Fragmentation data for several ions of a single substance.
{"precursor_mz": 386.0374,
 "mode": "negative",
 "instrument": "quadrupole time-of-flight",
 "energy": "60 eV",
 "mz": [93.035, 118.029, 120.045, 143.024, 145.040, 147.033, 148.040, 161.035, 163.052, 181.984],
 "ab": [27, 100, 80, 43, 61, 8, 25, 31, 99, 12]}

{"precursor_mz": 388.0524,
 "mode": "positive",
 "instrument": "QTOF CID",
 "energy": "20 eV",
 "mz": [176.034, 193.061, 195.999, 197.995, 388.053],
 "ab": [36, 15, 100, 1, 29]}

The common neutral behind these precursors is 387.0447 from 386.0374 as [M-H]-, 387.0451 from 388.0524 as [M+H]+.
Q: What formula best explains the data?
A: C18H14ClN3O3S
Q: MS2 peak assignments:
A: from the [M-H]- precursor, 163.052 C8H7N2O2-; 145.040 C8H5N2O-; 143.024 C8H3N2O-; 120.045 C7H6NO-; 118.029 C7H4NO-
Q: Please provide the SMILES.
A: O=C1COc2ccc(C(=O)NCCc3nc4cc(Cl)ccc4s3)cc2N1
